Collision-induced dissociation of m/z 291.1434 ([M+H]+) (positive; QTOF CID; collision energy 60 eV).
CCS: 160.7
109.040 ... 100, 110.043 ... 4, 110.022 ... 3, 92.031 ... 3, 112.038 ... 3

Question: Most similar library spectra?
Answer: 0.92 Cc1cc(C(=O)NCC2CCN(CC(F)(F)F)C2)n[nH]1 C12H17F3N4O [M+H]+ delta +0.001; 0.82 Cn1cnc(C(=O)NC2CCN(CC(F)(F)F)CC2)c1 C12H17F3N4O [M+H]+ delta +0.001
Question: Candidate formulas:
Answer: C14H21ClF2N2 (0.0 ppm), C12H17F3N4O (+2.3 ppm), C10H22N6S2 (+4.8 ppm), C14H18N4O3 (-6.1 ppm), C9H18N6O5 (+7.8 ppm); 20 CHNOPSFCl formulas within 10 ppm
Question: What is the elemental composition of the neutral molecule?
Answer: C12H17F3N4O
Question: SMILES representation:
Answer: Cn1nccc1C(=O)NCC1CCN(CC(F)(F)F)C1
